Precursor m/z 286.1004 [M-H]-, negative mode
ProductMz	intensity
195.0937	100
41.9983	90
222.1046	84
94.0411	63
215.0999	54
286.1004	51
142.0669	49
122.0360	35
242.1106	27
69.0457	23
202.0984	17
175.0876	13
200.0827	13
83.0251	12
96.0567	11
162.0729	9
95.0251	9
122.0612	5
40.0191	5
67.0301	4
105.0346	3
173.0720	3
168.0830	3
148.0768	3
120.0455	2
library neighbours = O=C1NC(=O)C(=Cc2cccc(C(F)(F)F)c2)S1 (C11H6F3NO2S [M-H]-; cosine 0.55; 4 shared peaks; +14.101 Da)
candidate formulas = C12H15F2N3O3 (-1.6 ppm), C9H22ClN3O3S (+2.2 ppm), C7H21N5O3S2 (-3.2 ppm); 15 CHNOPSFCl formulas within 5 ppm
formula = C12H15F2N3O3
smiles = O=C(O)Cn1cc(NC(=O)C2CCC(F)(F)CC2)cn1
instrument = Orbitrap ID-X, MSn scans merged into one pseudo-MS2
collision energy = merged NCE 20/30/40/60
